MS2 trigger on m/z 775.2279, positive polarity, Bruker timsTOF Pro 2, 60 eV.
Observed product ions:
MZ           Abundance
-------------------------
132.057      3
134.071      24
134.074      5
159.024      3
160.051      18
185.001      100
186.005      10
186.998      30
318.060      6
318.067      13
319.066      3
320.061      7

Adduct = [2M+H]+
Formula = C18H18ClN5O3
Smiles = COc1cc(C(=O)Nc2cccc(-n3cnnn3)c2)cc(Cl)c1OC(C)C
Name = 3-chloro-5-methoxy-4-(propan-2-yloxy)-N-[3-(1H-1,2,3,4-tetrazol-1-yl)phenyl]benzamide
